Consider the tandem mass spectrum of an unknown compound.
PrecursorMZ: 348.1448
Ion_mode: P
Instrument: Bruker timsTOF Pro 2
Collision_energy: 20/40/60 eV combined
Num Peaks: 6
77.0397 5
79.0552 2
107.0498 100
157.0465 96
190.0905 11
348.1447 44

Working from [M+H]+: M = 348.1448 - 1.0073 = 347.1375 Da.
Taking C16H23F2NO3S from the 64 candidates at 10 ppm (+2.5 ppm error, RDBE 5).
The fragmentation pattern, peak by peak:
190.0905 C8H16NO2S+, loss of C8H8F2O
157.0465 C8H7F2O+, loss of C8H17NO2S
Fragment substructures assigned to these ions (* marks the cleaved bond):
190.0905 *N(C)C1CCCCC1S(C)(=O)=O
157.0465 *Cc1ccc(OC(F)F)cc1
Our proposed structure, CN(Cc1ccc(OC(F)F)cc1)C1CCCCC1S(C)(=O)=O, matches the formula C16H23F2NO3S.
